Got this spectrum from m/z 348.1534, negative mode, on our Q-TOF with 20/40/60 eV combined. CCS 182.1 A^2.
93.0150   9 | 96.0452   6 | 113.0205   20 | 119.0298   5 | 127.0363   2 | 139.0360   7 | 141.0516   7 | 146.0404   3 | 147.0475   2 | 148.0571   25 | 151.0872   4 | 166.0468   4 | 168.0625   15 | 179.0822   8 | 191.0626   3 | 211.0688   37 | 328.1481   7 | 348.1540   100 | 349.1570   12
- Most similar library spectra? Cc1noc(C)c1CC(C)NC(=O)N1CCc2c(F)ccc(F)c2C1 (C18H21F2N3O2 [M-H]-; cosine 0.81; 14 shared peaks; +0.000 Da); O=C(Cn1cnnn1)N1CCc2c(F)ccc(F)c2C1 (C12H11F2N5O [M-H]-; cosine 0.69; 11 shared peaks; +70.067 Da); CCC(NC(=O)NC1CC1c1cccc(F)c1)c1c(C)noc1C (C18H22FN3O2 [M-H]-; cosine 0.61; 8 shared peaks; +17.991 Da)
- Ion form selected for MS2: [M-H]-
- Molecular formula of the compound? C18H21F2N3O2
- Exercise: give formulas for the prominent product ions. 328.1481 C18H19FN3O2-, 211.0688 C10H9F2N2O-, 179.0822 C9H11N2O2-, 168.0625 C9H8F2N-, 148.0571 C9H7FN-, 141.0516 C8H7F2-, 113.0205 C6H3F2-, 93.0150 C6H2F-
- Output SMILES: c1(C(CC)NC(=O)N2CCc3c(F)ccc(F)c3C2)c(C)noc1C
